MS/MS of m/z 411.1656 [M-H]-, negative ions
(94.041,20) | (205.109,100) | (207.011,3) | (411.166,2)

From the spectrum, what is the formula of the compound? C19H23F3N4O3
Main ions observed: 205.109 C10H13N4O-
Anyone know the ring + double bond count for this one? 9
Predicted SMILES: COC1(c2nc(CC(F)(F)F)no2)CCN(CC(=O)Nc2cccc(C)c2)CC1
Instrument: Bruker timsTOF Pro 2
CE: 20/40/60 eV combined
Collision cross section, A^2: 208.7
